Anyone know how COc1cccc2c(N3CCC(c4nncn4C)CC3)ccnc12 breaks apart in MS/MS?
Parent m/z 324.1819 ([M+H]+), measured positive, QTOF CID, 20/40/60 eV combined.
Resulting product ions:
110.0718 36 C5H8N3+
124.0876 4 C6H10N3+
150.1032 12 C8H12N3+
172.0761 3 C11H10NO+
185.0724 5 C11H9N2O+
199.0872 5 C12H11N2O+
200.0949 4
324.1830 100 C18H22N5O+
Collision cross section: 174.6
